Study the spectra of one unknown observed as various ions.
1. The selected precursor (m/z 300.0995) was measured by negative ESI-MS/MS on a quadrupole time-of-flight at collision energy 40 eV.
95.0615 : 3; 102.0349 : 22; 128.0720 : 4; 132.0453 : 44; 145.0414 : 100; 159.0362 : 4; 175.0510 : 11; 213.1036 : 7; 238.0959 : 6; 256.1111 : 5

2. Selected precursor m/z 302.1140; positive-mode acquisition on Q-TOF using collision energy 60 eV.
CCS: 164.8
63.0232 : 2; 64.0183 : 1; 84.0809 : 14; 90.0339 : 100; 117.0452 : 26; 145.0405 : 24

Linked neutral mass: 301.1068 from 300.0995 as [M-H]-, 301.1067 from 302.1140 as [M+H]+
Formula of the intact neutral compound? C15H15N3O4
Which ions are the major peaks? from the [M+H]+ precursor, 145.0405 C8H5N2O+, 117.0452 C7H5N2+, 90.0339 C6H4N+, 84.0809 C5H10N+
Proposed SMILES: O=C(O)C1CCCCN1C(=O)c1n[nH]c(=O)c2ccccc12
Which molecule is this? (2R)-1-(4-oxo-3,4-dihydrophthalazine-1-carbonyl)piperidine-2-carboxylic acid
